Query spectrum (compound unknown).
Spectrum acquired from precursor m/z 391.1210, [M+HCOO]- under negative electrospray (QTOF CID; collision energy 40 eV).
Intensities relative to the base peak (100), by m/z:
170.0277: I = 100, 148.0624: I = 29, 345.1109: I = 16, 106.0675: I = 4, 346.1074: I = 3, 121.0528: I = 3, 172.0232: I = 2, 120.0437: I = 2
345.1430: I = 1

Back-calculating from [M+HCOO]-, 391.1210 - 44.9982 yields a neutral mass of 346.1228 Da.
Accurate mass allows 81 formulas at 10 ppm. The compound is C15H18N6O2S (+4.6 ppm, 10 rings plus double bonds).
Fragments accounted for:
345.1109 C15H17N6O2S-, loss of formic acid from the adduct (CH2O2)
170.0277 C7H8NO2S-, loss of C9H11N5O2
148.0624 C6H6N5-, loss of C10H13NO4S
Fragmentation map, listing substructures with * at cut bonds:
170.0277 *NS(=O)(=O)c1ccc(C)cc1
148.0624 *Nc1ccc2nc(C)nn2n1
Match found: C15H18N6O2S / Cc1ccc(S(=O)(=O)NCCNc2ccc3nc(C)nn3n2)cc1
